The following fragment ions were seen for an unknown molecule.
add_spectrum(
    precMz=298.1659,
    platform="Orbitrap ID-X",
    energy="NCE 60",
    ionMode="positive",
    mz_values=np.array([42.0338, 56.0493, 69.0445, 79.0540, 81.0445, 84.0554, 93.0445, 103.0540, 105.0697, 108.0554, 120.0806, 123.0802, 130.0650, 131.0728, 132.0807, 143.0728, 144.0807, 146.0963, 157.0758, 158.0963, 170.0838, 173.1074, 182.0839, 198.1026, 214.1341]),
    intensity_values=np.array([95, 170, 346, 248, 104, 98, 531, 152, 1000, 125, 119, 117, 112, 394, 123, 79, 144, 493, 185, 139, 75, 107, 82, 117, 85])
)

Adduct [M+H]+ -> M = 298.1659 - 1.0073 = 297.1586 Da
Note: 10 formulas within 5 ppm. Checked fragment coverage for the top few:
C16H27NS2 +0.4 ppm, 53%
C16H19N5O -1.1 ppm, 100%
C8H21ClFN9 -2.1 ppm, 42%
C15H23NO5 +3.4 ppm, 56%
C13H20FN5O2 -5.0 ppm, 93%
Best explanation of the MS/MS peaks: C16H19N5O (-1.1 ppm, RDBE 10).
Which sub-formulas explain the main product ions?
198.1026 C12H12N3+, loss of C4H8N2O
173.1074 C11H13N2+, loss of C5H7N3O
108.0554 C5H6N3+, loss of C11H14N2O
105.0697 C8H9+, loss of C8H11N5O
103.0540 C8H7+, loss of C8H13N5O
93.0445 C5H5N2+, loss of C11H15N3O
69.0445 C3H5N2+, loss of C13H15N3O
Confirmed: Cc1ccc(C)c(-n2ncc(NCc3noc(C)n3)c2C)c1 (C16H19N5O).
